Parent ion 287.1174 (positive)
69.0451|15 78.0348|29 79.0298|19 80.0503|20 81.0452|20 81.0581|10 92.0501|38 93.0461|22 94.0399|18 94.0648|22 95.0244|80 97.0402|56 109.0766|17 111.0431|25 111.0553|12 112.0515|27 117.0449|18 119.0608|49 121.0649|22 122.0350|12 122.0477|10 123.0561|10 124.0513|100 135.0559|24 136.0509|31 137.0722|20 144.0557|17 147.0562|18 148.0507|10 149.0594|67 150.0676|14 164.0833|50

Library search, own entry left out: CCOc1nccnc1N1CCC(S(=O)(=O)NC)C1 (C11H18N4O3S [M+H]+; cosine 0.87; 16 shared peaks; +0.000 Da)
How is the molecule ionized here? [M+H]+
What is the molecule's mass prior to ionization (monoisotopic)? 286.1100
Formula: C11H18N4O3S
rdbe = 5
Groups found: sulfonamide; pyrrolidine
Canonical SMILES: n1ccnc(OC(C)C)c1N1CCC(S(N)(=O)=O)C1
Best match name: 1-[3-(propan-2-yloxy)pyrazin-2-yl]pyrrolidine-3-sulfonamide
Instrument: Bruker timsTOF Pro 2
Energy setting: 60 eV
Collision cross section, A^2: 162.7
